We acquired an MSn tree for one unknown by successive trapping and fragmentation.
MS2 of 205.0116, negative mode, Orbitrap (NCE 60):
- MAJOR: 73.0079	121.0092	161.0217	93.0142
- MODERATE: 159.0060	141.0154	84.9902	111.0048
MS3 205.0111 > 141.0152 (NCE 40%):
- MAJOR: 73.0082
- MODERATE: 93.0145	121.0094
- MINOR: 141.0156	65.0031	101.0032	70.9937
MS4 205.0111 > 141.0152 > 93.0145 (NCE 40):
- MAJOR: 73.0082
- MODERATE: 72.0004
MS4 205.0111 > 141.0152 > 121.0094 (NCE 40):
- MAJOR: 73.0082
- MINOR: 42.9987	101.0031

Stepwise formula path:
C8H4F3O3- -(CHFO2)-> C7H3F2O- -(CHFO)-> C6H2F-
C8H4F3O3- -(CHFO2)-> C7H3F2O- -(FH)-> C7H2FO-
1. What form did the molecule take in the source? [M-H]-
2. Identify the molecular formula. C8H5F3O3
3. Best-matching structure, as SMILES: O=C(O)c1cc(O)cc(C(F)(F)F)c1
